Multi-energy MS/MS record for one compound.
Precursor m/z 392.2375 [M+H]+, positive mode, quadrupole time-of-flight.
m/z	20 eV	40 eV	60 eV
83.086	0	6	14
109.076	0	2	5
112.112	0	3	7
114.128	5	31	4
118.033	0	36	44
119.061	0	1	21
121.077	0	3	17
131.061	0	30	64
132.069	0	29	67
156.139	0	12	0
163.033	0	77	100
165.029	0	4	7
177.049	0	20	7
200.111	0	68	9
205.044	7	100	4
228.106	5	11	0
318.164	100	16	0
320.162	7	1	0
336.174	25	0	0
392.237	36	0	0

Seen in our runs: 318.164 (C17H24N3OS+) tops the low-energy scan, 163.033 (C8H7N2S+) tops the high-energy scan.
{"formula": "C21H33N3O2S", "smiles": "CN(C(=O)CSCC(=O)Nc1ccccc1NC(C)(C)C)C1CCCCC1"}
